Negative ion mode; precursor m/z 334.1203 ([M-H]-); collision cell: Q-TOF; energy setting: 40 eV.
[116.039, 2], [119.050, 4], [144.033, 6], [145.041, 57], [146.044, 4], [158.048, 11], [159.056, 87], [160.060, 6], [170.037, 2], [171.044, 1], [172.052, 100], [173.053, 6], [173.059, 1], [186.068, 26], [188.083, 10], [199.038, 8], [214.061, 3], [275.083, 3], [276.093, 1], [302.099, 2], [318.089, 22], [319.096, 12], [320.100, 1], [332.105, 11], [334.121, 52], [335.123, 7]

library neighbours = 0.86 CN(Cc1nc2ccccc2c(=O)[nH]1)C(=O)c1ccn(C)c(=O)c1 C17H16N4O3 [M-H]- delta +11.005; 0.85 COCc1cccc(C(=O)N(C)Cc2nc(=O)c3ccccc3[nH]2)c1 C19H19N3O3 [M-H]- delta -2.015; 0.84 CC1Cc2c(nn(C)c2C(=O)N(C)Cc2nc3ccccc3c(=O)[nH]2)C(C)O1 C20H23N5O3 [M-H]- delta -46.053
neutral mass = 335.1270
candidate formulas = C19H17N3O3 (+1.7 ppm), C7H17F4N9S (+3.6 ppm), C16H21N3O3S (-8.3 ppm), C14H15F2N7O (-9.1 ppm); 58 CHNOPSFCl formulas within 10 ppm
formula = C19H17N3O3
smiles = CN(Cc1nc2ccccc2c(=O)[nH]1)C(=O)c1ccc2c(c1)COC2
